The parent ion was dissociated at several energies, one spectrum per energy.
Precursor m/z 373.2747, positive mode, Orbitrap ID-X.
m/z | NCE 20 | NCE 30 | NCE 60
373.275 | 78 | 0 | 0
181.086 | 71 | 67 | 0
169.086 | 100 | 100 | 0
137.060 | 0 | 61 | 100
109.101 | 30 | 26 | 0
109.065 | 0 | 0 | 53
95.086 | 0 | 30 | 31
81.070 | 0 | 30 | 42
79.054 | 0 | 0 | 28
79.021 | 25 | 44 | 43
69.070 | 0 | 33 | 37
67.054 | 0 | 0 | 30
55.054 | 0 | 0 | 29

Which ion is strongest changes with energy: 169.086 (C9H13O3+) at the low end, 137.060 (C8H9O2+) at the high end.
{"adduct": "[M+H-H2O]+", "fragments": "181.086 C10H13O3+, 169.086 C9H13O3+, 137.060 C8H9O2+, 109.101 C8H13+, 109.065 C7H9O+, 95.086 C7H11+, 81.070 C6H9+, 79.054 C6H7+", "formula": "C24H38O4", "class": "Lipids and lipid-like molecules / Prenol lipids", "np_class": "Terpenoids > Meroterpenoids > Prenyl quinone meroterpenoids", "smiles": "COC1=C(OC)C(O)C(CC=C(C)CCC=C(C)CCC=C(C)C)C(C)C1=O", "name": "antroquinonol"}
